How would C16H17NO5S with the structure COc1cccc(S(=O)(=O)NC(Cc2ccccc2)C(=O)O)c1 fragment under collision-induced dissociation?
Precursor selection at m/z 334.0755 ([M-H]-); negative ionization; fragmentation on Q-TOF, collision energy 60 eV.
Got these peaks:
63.963, 23 "O2S-"; 92.027, 100 "C6H4O-"; 107.038, 61; 107.050, 92 "C7H7O-"; 108.023, 24; 122.060, 4; 123.045, 7; 171.000, 48 "C6H5NO3S-"; 171.010, 19; 186.023, 15 "C7H8NO3S-"
